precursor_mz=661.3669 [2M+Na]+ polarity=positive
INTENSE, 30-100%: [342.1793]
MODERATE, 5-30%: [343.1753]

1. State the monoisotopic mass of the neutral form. 319.1896
2. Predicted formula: C17H25N3O3
3. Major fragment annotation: 342.1793 C17H25N3NaO3+
4. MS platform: Bruker timsTOF Pro 2
5. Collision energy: 60 eV
6. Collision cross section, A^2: 265.3
